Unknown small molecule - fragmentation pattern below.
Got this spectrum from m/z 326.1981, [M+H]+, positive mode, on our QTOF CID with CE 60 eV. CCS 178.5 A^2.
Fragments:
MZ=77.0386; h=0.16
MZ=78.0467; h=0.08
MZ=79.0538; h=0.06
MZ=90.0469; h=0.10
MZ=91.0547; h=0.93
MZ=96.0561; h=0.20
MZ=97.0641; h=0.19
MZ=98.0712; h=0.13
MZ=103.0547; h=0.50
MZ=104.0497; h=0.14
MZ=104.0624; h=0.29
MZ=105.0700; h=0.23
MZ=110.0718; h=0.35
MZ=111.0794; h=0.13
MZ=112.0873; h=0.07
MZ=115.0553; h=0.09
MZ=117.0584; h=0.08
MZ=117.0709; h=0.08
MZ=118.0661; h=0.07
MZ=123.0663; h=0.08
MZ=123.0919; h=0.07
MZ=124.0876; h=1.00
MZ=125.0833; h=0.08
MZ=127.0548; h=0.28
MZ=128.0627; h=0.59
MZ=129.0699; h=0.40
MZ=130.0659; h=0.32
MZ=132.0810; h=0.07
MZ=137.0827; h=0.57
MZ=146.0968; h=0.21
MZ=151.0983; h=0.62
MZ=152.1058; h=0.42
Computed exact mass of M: 325.1903. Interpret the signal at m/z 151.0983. C7H11N4+. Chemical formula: C18H23N5O. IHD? 10. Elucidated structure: CCc1nnc2n1CCN(C(C(=O)NC1CC1)c1ccccc1)C2.
